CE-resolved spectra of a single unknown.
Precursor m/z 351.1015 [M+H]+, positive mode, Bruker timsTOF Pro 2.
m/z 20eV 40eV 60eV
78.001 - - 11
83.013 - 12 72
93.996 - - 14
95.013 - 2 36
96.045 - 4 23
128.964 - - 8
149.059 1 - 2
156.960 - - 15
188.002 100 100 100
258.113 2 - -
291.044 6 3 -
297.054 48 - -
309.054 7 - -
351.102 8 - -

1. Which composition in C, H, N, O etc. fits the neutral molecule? C16H18N2O5S
2. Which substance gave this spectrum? N-[2-(cyclopropylmethoxy)phenyl]-5-(methylsulfamoyl)furan-3-carboxamide
3. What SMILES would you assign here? N(C)S(=O)(=O)c1cc(C(=O)Nc2ccccc2OCC2CC2)co1
